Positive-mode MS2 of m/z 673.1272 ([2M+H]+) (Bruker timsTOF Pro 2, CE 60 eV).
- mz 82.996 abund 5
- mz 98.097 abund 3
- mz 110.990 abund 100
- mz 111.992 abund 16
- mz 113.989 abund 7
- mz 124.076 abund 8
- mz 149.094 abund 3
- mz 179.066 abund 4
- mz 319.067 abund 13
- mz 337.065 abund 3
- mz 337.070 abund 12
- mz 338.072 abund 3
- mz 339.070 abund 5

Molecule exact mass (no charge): 336.0602. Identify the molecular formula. C15H16N2O3S2. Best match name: 4-methyl-2-[1-(thiophene-3-carbonyl)piperidin-4-yl]-1,3-thiazole-5-carboxylic acid. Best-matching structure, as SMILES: Cc1nc(C2CCN(C(=O)c3ccsc3)CC2)sc1C(=O)O.
